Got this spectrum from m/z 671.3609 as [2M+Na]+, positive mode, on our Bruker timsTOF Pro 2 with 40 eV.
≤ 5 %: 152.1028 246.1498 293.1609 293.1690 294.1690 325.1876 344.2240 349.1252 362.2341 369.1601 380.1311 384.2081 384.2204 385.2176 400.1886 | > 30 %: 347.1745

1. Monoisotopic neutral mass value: 324.1849
2. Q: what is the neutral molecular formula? C17H25FN2O3
3. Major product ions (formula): 347.1745 C17H25FN2NaO3+
4. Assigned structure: c1(C(CNC(=O)NC2CCCCC2CO)OC)ccc(F)cc1
